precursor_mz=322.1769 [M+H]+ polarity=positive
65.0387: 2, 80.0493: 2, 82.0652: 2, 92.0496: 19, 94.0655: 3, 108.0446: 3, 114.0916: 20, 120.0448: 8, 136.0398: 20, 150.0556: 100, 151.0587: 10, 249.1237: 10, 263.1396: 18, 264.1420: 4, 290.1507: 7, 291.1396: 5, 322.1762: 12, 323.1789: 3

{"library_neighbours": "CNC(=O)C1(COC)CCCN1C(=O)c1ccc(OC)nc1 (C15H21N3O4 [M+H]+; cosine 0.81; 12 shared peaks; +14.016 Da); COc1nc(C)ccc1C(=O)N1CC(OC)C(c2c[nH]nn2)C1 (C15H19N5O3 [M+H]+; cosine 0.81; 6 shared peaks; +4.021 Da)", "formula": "C16H23N3O4", "rdbe": "7", "smiles": "CNC(=O)C1(COC)CCCN1C(=O)c1ccc(C)nc1OC", "instrument": "Bruker timsTOF Pro 2", "collision_energy": "20/40/60 eV combined", "ccs": "174.4"}
